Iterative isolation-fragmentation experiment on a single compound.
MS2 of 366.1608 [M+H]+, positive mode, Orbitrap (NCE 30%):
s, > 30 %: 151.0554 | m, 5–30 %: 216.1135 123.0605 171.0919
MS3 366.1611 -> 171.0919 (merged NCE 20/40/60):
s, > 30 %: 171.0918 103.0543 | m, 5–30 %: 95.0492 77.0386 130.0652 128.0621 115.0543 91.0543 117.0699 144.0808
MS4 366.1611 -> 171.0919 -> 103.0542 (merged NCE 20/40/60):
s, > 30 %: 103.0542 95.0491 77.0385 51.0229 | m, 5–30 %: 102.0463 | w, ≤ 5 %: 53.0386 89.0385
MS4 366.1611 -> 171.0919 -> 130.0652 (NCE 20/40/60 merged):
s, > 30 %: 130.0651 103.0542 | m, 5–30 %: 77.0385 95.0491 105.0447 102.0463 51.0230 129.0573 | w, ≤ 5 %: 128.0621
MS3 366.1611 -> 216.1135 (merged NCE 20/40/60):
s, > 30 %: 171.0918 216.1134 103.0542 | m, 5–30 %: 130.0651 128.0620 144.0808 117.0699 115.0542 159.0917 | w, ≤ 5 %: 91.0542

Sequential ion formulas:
C21H21FN3O2+ -(C10H10FNO2)-> C11H11N2+ -(C3H4N2)-> C8H7+
C21H21FN3O2+ -(C10H10FNO2)-> C11H11N2+ -(C2H3N)-> C9H8N+
C21H21FN3O2+ -(C9H7FO)-> C12H14N3O+
{"formula": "C21H20FN3O2", "smiles": "Cc1nn(CC(=O)NC2CCOc3ccc(F)cc32)cc1-c1ccccc1"}
